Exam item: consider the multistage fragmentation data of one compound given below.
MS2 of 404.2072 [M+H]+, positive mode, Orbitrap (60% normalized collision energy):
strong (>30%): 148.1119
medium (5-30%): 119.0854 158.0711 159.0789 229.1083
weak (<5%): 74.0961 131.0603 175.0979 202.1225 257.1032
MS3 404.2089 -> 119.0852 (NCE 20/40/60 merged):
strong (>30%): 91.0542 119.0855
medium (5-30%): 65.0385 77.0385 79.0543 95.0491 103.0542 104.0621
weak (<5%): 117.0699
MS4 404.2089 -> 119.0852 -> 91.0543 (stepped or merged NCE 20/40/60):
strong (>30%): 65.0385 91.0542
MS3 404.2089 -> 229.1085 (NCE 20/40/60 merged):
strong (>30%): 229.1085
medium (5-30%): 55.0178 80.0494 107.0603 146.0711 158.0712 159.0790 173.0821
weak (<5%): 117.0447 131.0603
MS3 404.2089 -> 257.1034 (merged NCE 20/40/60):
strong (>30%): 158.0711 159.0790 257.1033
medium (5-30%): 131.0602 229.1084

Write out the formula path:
C23H26N5O2+ -(C14H15N5O2)-> C9H11+ -(C2H4)-> C7H7+
C23H26N5O2+ -(C11H13NO)-> C12H13N4O+
C23H26N5O2+ -(C10H13N)-> C13H13N4O2+
formula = C23H25N5O2
smiles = Cc1cc(C)c(N2CC(C(=O)NCc3ccnc(-n4ccnc4)c3)CC2=O)c(C)c1
